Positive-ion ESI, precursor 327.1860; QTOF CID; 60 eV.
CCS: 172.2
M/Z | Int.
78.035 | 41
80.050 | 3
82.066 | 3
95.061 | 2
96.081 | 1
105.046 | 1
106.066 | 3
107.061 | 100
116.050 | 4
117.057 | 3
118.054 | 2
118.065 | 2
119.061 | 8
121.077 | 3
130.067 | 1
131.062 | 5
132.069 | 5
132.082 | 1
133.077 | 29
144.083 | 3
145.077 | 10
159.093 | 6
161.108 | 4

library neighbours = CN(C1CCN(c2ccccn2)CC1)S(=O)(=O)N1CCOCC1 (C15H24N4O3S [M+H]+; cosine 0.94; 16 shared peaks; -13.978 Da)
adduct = [M+H]+
candidate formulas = C23H22N2 (+1.3 ppm), C14H31ClN2O2S (-2.3 ppm), C15H26N4O2S (+3.3 ppm); 29 CHNOPSFCl formulas within 10 ppm
formula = C15H26N4O2S
precursor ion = C15H27N4O2S+
fragments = 159.093 C10H11N2+, 145.077 C9H9N2+, 133.077 C8H9N2+, 132.069 C8H8N2+, 131.062 C8H7N2+, 119.061 C7H7N2+, 107.061 C6H7N2+, 78.035 C5H4N+
smiles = CC(C)N(C)S(=O)(=O)N(C)C1CCN(c2ccccn2)CC1
